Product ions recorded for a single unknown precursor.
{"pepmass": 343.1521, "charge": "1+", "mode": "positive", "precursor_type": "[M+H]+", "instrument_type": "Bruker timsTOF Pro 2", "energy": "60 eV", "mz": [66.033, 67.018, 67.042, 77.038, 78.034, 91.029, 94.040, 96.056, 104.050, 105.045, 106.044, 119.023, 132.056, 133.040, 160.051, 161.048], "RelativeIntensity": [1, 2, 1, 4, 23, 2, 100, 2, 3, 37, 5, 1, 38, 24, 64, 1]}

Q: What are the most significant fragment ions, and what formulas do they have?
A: 160.051 C8H6N3O+, 133.040 C7H5N2O+, 132.056 C7H6N3+, 105.045 C6H5N2+, 94.040 C4H4N3+
Q: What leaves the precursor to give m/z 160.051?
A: C8H13N3O2
Q: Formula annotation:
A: C16H18N6O3
Q: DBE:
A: 11
Q: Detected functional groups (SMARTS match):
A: amide, morpholine, pyrazole, pyrimidine
Q: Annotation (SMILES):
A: c1(C)nc2ccnn2cc1C(=O)N1CC(C)OC(c2nc(C)no2)C1
Q: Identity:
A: (2R,6R)-2-methyl-6-(3-methyl-1,2,4-oxadiazol-5-yl)-4-{5-methylpyrazolo[1,5-a]pyrimidine-6-carbonyl}morpholine
